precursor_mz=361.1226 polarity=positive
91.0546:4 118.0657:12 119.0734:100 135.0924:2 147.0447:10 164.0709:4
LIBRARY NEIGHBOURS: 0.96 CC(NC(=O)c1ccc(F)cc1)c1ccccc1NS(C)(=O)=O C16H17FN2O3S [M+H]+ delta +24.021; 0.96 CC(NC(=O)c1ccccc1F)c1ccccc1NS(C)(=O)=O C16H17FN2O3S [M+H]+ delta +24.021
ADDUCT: [M+H]+
NEUTRAL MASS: 360.1144
FORMULA: C18H20N2O4S
PRECURSOR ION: C18H21N2O4S+
DIAGNOSTIC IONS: 91.0546 = benzyl/tropylium
NAME: N-[1-(2-methanesulfonamidophenyl)ethyl]-1,3-dihydro-2-benzofuran-5-carboxamide
SMILES: CC(NC(=O)c1ccc2c(c1)COC2)c1ccccc1NS(C)(=O)=O
INSTRUMENT: Bruker timsTOF Pro 2
COLLISION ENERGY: 40 eV
CCS: 187.8
